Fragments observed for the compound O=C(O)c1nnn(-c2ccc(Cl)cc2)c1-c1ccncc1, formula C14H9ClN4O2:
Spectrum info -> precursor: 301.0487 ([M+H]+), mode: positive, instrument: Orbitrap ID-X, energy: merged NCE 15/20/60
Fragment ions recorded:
big peaks [>30%]: [257.059 [C13H10ClN4+], 229.053, 194.084]
mid-size peaks [5-30%]: [301.049 [C14H10ClN4O2+], 193.076, 192.068, 167.073, 139.006, 129.010, 127.018, 118.052, 105.045, 79.041 [C5H5N+]]
small peaks [<5%]: [228.045, 202.042, 166.065]
